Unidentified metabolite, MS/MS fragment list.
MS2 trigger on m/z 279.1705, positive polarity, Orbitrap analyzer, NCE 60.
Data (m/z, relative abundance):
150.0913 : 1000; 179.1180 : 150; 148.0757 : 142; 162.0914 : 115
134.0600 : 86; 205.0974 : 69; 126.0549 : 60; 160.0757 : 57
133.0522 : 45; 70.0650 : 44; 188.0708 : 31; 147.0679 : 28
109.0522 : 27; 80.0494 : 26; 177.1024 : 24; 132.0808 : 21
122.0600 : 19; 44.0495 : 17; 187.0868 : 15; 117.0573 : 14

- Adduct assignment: [M+H]+
- Elemental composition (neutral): C15H22N2O3
- Structure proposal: CC(C)(C)OC(=O)N1CCCC(c2cccc(=O)[nH]2)C1
